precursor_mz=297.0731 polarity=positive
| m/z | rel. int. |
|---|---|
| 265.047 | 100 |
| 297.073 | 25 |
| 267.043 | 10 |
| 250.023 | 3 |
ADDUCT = [M+H]+
NEUTRAL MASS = 296.0653
CANDIDATE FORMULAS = C12H16Cl2F2N2 (-0.1 ppm), C13H16N2O2S2 (+1.7 ppm), C8H11F3N6OS (-3.0 ppm), C11H7F3N6O (+8.4 ppm); 60 CHNOPSFCl formulas within 10 ppm
FORMULA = C13H16N2O2S2
PRECURSOR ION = C13H17N2O2S2+
RDBE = 7
GROUPS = methoxy, thioether, thiophene, pyrimidine
SMILES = COCCn1c(SC)nc2sc3c(c2c1=O)CCC3
NAME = 11-(2-methoxyethyl)-10-(methylsulfanyl)-7-thia-9,11-diazatricyclo[6.4.0.0,2,6]dodeca-1(8),2(6),9-trien-12-one
INSTRUMENT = Bruker timsTOF Pro 2
COLLISION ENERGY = 20 eV
CCS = 162.7
